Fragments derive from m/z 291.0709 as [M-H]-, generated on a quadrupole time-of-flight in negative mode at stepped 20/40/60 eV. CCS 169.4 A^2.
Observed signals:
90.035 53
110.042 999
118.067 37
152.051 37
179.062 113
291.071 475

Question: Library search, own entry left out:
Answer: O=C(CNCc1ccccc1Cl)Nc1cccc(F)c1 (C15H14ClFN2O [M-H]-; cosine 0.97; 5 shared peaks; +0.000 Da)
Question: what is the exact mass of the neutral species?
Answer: 292.0779
Question: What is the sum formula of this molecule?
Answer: C15H14ClFN2O
Question: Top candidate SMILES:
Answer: O=C(CNCc1ccccc1Cl)Nc1ccc(F)cc1
Question: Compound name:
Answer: 2-{[(2-chlorophenyl)methyl]amino}-N-(4-fluorophenyl)acetamide
